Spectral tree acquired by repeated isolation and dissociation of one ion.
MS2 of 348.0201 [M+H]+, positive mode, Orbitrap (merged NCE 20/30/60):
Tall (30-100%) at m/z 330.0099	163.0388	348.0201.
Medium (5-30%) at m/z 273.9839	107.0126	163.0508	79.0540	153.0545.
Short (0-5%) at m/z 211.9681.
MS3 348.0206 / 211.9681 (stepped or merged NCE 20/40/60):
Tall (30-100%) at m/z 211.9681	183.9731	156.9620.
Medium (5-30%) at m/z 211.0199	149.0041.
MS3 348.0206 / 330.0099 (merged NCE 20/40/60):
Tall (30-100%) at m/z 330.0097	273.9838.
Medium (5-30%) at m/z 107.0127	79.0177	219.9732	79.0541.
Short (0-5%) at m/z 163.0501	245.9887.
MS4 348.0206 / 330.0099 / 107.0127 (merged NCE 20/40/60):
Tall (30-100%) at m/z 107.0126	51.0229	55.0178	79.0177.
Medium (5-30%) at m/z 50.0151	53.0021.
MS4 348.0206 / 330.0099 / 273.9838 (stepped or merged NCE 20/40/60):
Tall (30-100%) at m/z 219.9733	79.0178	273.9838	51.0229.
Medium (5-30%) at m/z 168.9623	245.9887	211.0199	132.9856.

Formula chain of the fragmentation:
C15H11ClN3O3S+, minus C8H8O2 gives C7H3ClN3OS+
C15H11ClN3O3S+, minus H2O gives C15H9ClN3O2S+, minus C9H6ClN3S gives C6H3O2+
C15H11ClN3O3S+, minus H2O gives C15H9ClN3O2S+, minus C3H4O gives C12H5ClN3OS+
1. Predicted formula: C15H10ClN3O3S
2. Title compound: N-(5-chloro-2,1,3-benzothiadiazol-4-yl)-2,3-dihydro-1,4-benzodioxine-6-carboxamide
3. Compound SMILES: O=C(Nc1c(Cl)ccc2nsnc12)c1ccc2c(c1)OCCO2
